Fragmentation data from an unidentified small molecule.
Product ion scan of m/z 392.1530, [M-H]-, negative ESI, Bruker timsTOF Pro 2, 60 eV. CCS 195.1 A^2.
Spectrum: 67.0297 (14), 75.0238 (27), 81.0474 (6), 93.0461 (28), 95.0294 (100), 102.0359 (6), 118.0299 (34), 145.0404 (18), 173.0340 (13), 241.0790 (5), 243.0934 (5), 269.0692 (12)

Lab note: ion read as [M-H]-, so M = 392.1530 + 1.0073 = 393.1603 Da.
Formula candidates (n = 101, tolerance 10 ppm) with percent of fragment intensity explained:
C21H20FN5O2 +0.4 ppm, 100%
C14H28N5O4PS +0.8 ppm, 100%
C16H23F4N5S -1.9 ppm, 96%
C13H24FN7O4S +2.1 ppm, 100%
C18H21F2N5O3 -2.5 ppm, 100%
Coverage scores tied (C21H20FN5O2, C18H21F2N5O3); formula set to C21H20FN5O2 (+0.4 ppm, RDBE 14).
Fragments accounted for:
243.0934 C14H12FN2O-, loss of C7H7N3O
241.0790 C14H10FN2O-, loss of C7H9N3O
173.0340 C9H5N2O2-, loss of C12H14FN3
145.0404 C8H5N2O-, loss of C13H14FN3O
118.0299 C7H4NO-, loss of C14H15FN4O
95.0294 C6H4F-, loss of C15H15N5O2
93.0461 C5H5N2-, loss of C16H14FN3O2
75.0238 C6H3-, loss of C15H16FN5O2
67.0297 C3H3N2-, loss of C18H16FN3O2
Bond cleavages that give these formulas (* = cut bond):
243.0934 *NCc1cccc(NC(=O)c2cccc(F)c2)c1
241.0790 *NCc1cccc(NC(=O)c2cccc(F)c2)c1
173.0340 *C(=O)NCc1cccc(NC(*)=O)c1
95.0294 *c1cccc(F)c1
Spectrum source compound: O=C(Nc1cccc(CNC(=O)N2CCn3cncc3C2)c1)c1cccc(F)c1, C21H20FN5O2.
